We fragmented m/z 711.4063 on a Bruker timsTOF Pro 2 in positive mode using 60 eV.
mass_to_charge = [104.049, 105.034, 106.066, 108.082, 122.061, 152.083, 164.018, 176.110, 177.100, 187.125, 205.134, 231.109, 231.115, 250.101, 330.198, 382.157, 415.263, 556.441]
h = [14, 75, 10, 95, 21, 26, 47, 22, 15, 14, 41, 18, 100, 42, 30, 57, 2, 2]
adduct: [2M+H]+
formula: C19H25N5O2
smiles: CC(C)n1cc(NC(=O)N2CCC(NC(=O)c3ccccc3)CC2)cn1
